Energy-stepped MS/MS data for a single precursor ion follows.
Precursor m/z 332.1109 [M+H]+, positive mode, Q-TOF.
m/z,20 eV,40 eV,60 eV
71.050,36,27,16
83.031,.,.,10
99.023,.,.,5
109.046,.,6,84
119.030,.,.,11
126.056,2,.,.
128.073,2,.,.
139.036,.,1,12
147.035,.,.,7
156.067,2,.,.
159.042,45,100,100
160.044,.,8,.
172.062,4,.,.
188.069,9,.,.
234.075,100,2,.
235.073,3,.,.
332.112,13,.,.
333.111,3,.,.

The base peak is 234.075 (C10H11F3NO2+) when the collision energy is low and 159.042 (C8H6F3+) when it is high.
Propose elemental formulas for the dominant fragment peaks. 234.075 C10H11F3NO2+; 159.042 C8H6F3+; 71.050 C4H7O+
So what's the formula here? C15H16F3NO4
Annotated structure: O=C(O)CN(Cc1ccc(C(F)(F)F)cc1)C(=O)C1CCCO1
